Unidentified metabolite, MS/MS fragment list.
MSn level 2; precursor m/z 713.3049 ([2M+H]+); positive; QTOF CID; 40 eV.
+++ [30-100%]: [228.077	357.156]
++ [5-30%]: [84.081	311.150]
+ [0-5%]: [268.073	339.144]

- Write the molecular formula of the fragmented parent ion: C36H41N8O8+
- Assignment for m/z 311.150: C17H19N4O2+
- Hallmark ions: 84.081 = tetrahydropyridinium (piperidine type)
- Deduce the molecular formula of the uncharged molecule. C18H20N4O4
- Functional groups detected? carboxylic acid, amide, benzene ring, piperidine, pyrazole
- Structure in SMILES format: Cn1cc(C(=O)Nc2cccc(C(=O)N3CCCCC3C(=O)O)c2)cn1
